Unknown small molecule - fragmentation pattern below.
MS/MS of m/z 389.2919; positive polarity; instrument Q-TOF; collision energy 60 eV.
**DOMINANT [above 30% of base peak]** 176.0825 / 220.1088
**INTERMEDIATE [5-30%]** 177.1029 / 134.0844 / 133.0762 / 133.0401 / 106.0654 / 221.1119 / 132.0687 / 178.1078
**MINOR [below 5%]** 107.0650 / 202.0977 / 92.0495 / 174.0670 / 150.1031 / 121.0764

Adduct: [M+H]+
Formula: C22H36N4O2
Smiles: CC1CCC(C(C)C)C(CNC(=O)NCc2ccc(N3CCOCC3)nc2)C1
